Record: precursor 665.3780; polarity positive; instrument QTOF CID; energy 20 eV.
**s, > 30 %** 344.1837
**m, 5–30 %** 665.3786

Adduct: [2M+Na]+
Formula: C18H27NO4
Fragments: 344.1837 C18H27NNaO4+
